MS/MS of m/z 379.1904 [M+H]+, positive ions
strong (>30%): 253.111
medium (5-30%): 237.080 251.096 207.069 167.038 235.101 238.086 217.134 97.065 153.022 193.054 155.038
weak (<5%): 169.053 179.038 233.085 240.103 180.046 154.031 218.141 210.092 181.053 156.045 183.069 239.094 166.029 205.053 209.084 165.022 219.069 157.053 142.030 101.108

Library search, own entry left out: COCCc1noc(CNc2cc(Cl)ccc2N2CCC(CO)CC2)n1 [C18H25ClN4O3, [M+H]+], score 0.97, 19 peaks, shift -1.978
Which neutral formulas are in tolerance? C19H27ClN4O2 (+2.3 ppm), C15H31N4O3PS (-6.1 ppm), C12H24ClFN10O (+6.4 ppm), C10H26F3N8O2P (-9.8 ppm); 79 CHNOPSFCl formulas within 10 ppm
Molecular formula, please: C19H27ClN4O2
Parent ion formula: C19H28ClN4O2+
Major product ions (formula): 253.111 C13H18ClN2O+; 251.096 C13H16ClN2O+; 237.080 C12H14ClN2O+; 235.101 C13H16ClN2+; 217.134 C13H17N2O+; 207.069 C11H12ClN2+; 167.038 C8H8ClN2+; 97.065 C6H9O+
What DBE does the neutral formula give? 8
Assigned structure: CC(C)Cc1noc(CNc2cc(Cl)ccc2N2CCC(CO)CC2)n1
Which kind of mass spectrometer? Bruker timsTOF Pro 2
Energy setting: 40 eV
Collision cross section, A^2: 189.4
